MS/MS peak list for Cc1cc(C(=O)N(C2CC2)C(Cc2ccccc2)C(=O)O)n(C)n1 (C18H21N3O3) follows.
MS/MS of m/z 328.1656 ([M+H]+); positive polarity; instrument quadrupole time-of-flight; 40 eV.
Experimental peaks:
strong (>30%): 123.056
medium (5-30%): 328.164 180.114 164.083 160.113 154.074 153.067 152.069 150.104 141.067 123.093 109.076 105.071 103.055 97.076 96.069 81.045
weak (<5%): 137.108 137.022
Collision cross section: 174.6
